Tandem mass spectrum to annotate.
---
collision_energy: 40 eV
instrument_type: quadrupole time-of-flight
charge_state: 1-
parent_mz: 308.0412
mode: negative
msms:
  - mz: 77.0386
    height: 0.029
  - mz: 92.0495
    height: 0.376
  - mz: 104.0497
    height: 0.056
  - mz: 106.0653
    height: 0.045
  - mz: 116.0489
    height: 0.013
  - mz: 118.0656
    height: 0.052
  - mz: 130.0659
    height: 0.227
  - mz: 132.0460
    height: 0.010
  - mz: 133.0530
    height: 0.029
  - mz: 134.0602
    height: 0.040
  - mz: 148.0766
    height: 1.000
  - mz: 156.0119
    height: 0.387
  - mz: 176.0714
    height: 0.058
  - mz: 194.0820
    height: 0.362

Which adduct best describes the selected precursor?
[M-H]-
Neutral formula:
C11H13F2NO5S
Structure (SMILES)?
c1(NCC(C)(O)C(=O)O)ccccc1S(=O)(=O)C(F)F
